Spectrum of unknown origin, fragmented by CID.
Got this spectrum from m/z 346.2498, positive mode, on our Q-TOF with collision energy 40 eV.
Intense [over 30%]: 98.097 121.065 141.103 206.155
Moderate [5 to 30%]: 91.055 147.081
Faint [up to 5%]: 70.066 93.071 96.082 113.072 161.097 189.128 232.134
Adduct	[M+H]+
Formula	C20H31N3O2
Smiles	O(C)c1ccccc1CC1CCN(C(=O)NC2CCN(C)CC2)CC1
